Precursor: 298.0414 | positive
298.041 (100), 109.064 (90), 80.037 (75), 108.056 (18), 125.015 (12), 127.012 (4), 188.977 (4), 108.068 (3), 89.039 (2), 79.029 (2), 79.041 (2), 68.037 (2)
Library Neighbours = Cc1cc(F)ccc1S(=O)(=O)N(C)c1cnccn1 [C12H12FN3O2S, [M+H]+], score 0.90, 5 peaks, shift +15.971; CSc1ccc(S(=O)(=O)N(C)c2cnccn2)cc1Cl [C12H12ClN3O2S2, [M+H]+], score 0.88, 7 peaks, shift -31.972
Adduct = [M+H]+
Formula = C12H12ClN3O2S
Smiles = Cc1c(Cl)cccc1S(=O)(=O)N(C)c1cnccn1
Instrument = Bruker timsTOF Pro 2
Collision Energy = stepped 20/40/60 eV
Ccs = 164.6
